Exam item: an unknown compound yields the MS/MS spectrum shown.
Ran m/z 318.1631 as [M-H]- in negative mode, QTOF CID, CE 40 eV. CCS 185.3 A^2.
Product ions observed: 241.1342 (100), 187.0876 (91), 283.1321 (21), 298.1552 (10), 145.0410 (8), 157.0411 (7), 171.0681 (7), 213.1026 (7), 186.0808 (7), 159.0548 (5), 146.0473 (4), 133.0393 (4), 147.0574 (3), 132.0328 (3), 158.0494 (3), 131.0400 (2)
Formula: C17H22FN3O2
Smiles: CN1C(=O)CCCC1C(=O)Nc1c(F)cccc1N1CCCC1
Name: N-[2-fluoro-6-(pyrrolidin-1-yl)phenyl]-1-methyl-6-oxopiperidine-2-carboxamide
